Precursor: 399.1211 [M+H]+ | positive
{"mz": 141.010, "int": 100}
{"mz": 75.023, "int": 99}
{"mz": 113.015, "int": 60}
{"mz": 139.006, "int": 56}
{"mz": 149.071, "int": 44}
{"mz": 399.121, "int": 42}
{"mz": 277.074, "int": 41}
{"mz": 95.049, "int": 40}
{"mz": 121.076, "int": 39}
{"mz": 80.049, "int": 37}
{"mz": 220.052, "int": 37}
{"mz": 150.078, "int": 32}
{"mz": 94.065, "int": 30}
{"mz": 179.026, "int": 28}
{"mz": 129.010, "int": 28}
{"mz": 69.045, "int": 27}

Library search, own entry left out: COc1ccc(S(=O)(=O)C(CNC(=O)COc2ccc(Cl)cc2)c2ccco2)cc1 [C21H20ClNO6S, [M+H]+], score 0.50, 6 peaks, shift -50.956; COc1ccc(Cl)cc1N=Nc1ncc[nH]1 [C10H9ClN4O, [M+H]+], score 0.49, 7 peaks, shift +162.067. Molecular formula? C20H19ClN4O3. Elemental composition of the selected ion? C20H20ClN4O3+. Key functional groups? amide, benzene ring, aryl chloride. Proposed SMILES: O=C(COc1ccc(Cl)cc1)N1CC(n2cc(COc3ccccc3)nn2)C1. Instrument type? Orbitrap ID-X, MSn scans merged into one pseudo-MS2. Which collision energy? merged NCE 20/30/40/60.
